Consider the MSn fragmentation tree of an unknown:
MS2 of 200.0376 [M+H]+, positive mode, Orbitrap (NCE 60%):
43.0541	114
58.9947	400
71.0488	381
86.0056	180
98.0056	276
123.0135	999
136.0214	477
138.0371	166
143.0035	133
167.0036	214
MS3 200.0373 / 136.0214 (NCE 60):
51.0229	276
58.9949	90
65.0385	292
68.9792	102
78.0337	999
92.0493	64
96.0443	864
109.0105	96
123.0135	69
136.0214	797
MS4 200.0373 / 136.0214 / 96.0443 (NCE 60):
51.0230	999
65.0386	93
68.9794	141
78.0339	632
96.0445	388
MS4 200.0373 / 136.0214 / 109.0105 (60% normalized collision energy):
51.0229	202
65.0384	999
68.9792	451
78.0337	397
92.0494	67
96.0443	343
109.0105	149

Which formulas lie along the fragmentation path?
C8H10NO3S+, minus CH4O3 gives C7H6NS+, minus CHN gives C6H5S+
{"formula": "C8H9NO3S", "smiles": "O=C(O)c1cnc(C2CCCO2)s1"}
